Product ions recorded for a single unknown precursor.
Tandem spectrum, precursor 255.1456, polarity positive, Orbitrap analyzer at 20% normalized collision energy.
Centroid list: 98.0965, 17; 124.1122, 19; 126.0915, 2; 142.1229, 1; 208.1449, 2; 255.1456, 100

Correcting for [M+H]+, the parent compound comes out at 255.1456 - 1.0073 = 254.1383 Da.
Q: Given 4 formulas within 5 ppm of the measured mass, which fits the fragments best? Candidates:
C11H18N4O3 +1.7 ppm, 100%
C9H20F2N4S +2.6 ppm, 87%
C8H19FN4O4 -2.8 ppm, 50%
C9H23N2O4P -4.8 ppm, 45%
For C11H18N4O3, m/z 208.1449 corresponds to C11H18N3O+; C9H20F2N4S offers no such fragment.
Highest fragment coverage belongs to C11H18N4O3, which deviates by +1.7 ppm and has RDBE 5.
Candidate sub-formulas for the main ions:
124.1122 C8H14N+, loss of C3H5N3O3
98.0965 C6H12N+, loss of C5H7N3O3
Substructures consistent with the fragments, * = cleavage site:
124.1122 *CC(*)CN1CCCCC1
98.0965 *CN1CCCCC1
Best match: Pimonidazole (C11H18N4O3), SMILES O=[N+]([O-])c1nccn1CC(O)CN1CCCCC1
What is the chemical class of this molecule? Organic nitro compounds
